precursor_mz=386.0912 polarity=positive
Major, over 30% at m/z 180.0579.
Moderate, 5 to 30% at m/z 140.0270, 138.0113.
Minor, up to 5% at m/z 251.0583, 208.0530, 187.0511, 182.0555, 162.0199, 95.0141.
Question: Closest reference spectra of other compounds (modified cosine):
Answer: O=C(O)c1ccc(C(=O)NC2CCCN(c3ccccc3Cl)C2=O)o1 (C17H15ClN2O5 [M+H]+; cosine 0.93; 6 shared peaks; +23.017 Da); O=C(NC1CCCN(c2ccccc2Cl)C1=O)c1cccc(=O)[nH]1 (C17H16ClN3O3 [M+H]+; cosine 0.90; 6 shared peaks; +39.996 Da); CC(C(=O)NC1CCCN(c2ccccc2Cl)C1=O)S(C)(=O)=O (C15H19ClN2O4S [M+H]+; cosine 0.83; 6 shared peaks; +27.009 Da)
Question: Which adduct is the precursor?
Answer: [M+H]+
Question: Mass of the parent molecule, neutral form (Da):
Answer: 385.0829
Question: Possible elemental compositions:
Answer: C19H16ClN3O4 (+2.6 ppm), C10H20N5O7PS (+4.7 ppm), C13H23NO8S2 (-6.7 ppm), C16H16FNO9 (+7.8 ppm), C15H18ClFN5O2P (-8.2 ppm); 157 CHNOPSFCl formulas within 10 ppm
Question: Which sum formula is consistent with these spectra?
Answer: C19H16ClN3O4
Question: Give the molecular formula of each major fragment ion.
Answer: 208.0530 C11H11ClNO+, 180.0579 C10H11ClN+, 162.0199 C8H4NO3+, 140.0270 C7H7ClN+, 138.0113 C7H5ClN+
Question: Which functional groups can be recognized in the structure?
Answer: amide; lactam; benzene ring; furan; aryl chloride
Question: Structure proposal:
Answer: O=C(NC1CCCN(c2ccccc2Cl)C1=O)c1cc(-c2ccco2)on1
Question: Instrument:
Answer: Bruker timsTOF Pro 2
Question: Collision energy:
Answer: 40 eV
Question: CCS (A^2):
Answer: 190.3
